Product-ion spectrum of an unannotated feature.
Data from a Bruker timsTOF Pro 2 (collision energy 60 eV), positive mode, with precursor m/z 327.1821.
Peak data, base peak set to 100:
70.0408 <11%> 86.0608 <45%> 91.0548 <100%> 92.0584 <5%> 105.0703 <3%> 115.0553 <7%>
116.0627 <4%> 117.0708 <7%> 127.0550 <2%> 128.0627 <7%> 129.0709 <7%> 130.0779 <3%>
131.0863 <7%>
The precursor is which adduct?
[M+H]+
Enter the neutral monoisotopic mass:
326.1743
Looking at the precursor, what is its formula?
C18H23N4O2+
For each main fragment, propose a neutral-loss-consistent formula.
131.0863 C10H11+, 128.0627 C10H8+, 91.0548 C7H7+, 86.0608 C4H8NO+, 70.0408 C2H4N3+
Annotation, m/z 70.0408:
C2H4N3+
What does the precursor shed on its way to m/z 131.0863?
C8H12N4O2
Which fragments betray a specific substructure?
91.0548 = benzyl/tropylium
MolecularFormula:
C18H22N4O2
Index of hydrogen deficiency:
10
Detected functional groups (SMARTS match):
amide; benzene ring; morpholine
2D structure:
O=C(CC1CC1Cc1ccccc1)N1CCOCC1c1nc[nH]n1
